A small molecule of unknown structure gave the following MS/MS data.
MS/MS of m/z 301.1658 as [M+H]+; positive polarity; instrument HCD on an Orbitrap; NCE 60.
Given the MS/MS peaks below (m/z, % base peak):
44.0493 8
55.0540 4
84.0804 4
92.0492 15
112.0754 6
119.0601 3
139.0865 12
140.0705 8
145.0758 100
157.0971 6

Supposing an [M+H]+ ion, M works out to 301.1658 - 1.0073 = 300.1585 Da.
Got 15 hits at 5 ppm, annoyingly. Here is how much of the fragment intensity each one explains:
C16H20N4O2 -0.3 ppm, 100%
C9H20N10S -2.6 ppm, 81%
C9H17FN10O +4.8 ppm, 91%
The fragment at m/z 140.0705 argues against C9H17FN10O, since only C16H20N4O2 gives a fit, namely C7H10NO2+.
C16H20N4O2 accounts for the largest share of fragment intensity and is selected (-0.3 ppm, RDBE 9).
Product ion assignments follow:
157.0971 C7H13N2O2+, loss of C9H8N2
145.0758 C9H9N2+, loss of C7H12N2O2
140.0705 C7H10NO2+, loss of C9H11N3
139.0865 C7H11N2O+, loss of C9H10N2O
112.0754 C6H10NO+, loss of C10H11N3O
92.0492 C6H6N+, loss of C10H15N3O2
44.0493 C2H6N+, loss of C14H15N3O2
The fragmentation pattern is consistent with CC(NC(=O)C1CCN(C)C(=O)C1)c1nc2ccccc2[nH]1, formula C16H20N4O2.
